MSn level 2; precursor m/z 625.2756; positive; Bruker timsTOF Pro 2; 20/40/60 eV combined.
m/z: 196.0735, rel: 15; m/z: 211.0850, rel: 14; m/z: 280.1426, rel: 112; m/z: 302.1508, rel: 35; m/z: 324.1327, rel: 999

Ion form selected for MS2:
[2M+Na]+
Deduce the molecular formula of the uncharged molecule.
C16H19N3O3
Parent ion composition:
C32H38N6NaO6+
Interpreted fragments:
324.1327 C16H19N3NaO3+, 280.1426 C15H19N3NaO+
In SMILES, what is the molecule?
C1CN(c2ccc(C)cc2)C(=O)C1n1nc(CCC)oc1=O
